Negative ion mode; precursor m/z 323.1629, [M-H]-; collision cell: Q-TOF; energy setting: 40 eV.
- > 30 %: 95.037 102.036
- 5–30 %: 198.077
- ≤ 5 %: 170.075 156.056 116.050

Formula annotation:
C17H20N6O
Neutral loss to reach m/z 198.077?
C7H11NO
Write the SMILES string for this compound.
N#Cc1ccc(Cn2cnc(NC(=O)NCCC3CCC3)n2)cc1
